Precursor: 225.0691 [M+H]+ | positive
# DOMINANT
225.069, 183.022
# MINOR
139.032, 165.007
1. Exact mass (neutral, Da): 224.0619
2. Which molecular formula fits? C10H12N2O2S
3. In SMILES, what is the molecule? CC(C)c1nn(C)c2sc(C(=O)O)cc12
4. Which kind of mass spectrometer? Orbitrap ID-X
5. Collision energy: 20% (normalized)
